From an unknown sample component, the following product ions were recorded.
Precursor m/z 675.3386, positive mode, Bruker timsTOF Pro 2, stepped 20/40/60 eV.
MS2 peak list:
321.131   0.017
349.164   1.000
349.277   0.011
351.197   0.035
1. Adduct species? [2M+Na]+
2. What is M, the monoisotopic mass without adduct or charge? 326.1743
3. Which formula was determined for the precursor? C36H44N8NaO4+
4. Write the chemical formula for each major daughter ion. 349.164 C18H22N4NaO2+
5. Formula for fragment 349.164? C18H22N4NaO2+
6. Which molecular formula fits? C18H22N4O2
7. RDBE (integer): 10
8. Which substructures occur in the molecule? amide; benzene ring
9. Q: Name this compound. N-[(5-cyclobutyl-4-methyl-4H-1,2,4-triazol-3-yl)methyl]-2-(2,3-dihydro-1-benzofuran-5-yl)acetamide
10. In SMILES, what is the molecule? Cn1c(CNC(=O)Cc2ccc3c(c2)CCO3)nnc1C1CCC1
